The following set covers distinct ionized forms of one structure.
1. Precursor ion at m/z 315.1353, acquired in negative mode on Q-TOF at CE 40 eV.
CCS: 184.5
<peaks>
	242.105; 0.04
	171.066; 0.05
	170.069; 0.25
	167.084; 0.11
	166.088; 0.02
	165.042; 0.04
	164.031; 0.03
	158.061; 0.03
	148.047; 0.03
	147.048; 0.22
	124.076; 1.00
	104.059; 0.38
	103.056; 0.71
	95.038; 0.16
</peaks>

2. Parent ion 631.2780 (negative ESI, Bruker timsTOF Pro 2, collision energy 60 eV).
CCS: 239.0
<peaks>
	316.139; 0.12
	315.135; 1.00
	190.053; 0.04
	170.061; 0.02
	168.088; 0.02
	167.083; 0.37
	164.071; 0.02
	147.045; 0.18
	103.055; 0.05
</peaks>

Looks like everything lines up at 316.1426 from 315.1353 as [M-H]-, 316.1426 from 631.2780 as [2M-H]- neutral.
{"formula": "C17H20N2O4", "fragments": "from the [2M-H]- precursor, 315.135 C17H19N2O4-, 190.053 C10H8NO3-, 167.083 C8H11N2O2-, 147.045 C9H7O2-, 103.055 C8H7-", "smiles": "CCC(C)c1cc(C(=O)NC(CC(=O)O)c2ccccc2)on1", "name": "3-{[3-(butan-2-yl)-1,2-oxazol-5-yl]formamido}-3-phenylpropanoic acid"}
